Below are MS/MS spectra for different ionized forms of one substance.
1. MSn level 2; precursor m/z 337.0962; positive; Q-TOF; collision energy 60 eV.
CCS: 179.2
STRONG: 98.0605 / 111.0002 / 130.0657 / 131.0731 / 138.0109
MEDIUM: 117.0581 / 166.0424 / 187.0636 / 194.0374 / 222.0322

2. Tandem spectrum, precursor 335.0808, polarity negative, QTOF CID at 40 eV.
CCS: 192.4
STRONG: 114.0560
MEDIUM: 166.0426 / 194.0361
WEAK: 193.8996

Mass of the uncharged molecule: 336.0889 from 337.0962 as [M+H]+; 336.0881 from 335.0808 as [M-H]-.
Q: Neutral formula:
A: C16H17ClN2O4
Q: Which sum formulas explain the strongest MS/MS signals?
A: from the [M+H]+ precursor, 138.0109 C7H5ClN+, 131.0731 C9H9N+, 130.0657 C9H8N+, 111.0002 C6H4Cl+, 98.0605 C5H8NO+
Q: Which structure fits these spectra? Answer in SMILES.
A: O=C(O)C1CCN(C(=O)C2CCN(c3ccc(Cl)cc3)C2=O)C1
Q: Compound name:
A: 1-[1-(4-chlorophenyl)-2-oxopyrrolidine-3-carbonyl]pyrrolidine-3-carboxylic acid
